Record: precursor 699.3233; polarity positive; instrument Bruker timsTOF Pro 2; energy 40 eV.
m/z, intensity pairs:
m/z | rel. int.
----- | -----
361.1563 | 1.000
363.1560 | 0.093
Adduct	[2M+Na]+
Formula	C17H26N2O3S
Smiles	CC1CCCN(C(=O)CNC(CS(C)(=O)=O)c2ccccc2)C1
